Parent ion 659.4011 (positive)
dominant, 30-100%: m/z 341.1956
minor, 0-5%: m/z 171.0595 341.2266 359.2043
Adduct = [2M+Na]+
Formula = C17H26N4O2
Instrument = Bruker timsTOF Pro 2
Collision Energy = 60 eV
Ccs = 263.7
